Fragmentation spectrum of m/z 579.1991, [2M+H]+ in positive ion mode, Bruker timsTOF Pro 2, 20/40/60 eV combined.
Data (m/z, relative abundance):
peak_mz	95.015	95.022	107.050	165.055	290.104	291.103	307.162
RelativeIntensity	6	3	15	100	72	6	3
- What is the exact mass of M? 289.0950
- Formula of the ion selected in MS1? C30H31N2O10+
- Peak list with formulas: 290.104 C15H16NO5+; 165.055 C9H9O3+; 107.050 C7H7O+
- The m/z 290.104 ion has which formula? C15H16NO5+
- Characteristic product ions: 107.050 = hydroxybenzyl
- Determine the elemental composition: C15H15NO5
- Anyone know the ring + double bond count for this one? 9
- Does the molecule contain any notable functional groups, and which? carboxylic acid; amide; benzene ring; furan
- Any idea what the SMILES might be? CN(Cc1ccc(OCC(=O)O)cc1)C(=O)c1ccoc1
